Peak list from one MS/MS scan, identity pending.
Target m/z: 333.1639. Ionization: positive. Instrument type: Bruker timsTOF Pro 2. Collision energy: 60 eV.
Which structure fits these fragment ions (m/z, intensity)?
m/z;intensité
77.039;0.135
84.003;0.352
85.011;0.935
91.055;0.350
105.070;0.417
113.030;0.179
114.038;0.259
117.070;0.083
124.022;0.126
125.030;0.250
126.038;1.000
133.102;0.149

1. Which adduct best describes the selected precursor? [M+H]+
2. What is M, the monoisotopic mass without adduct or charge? 332.1558
3. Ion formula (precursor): C18H25N2O2S+
4. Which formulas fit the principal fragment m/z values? 126.038 C6H8NS+; 125.030 C6H7NS+; 114.038 C5H8NS+; 105.070 C8H9+; 91.055 C7H7+
5. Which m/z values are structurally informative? 77.039 = phenyl
6. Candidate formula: C18H24N2O2S
7. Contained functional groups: amide, benzene ring, thiazole
8. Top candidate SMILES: Cc1nc(CCNC(=O)COc2ccc(C(C)(C)C)cc2)cs1
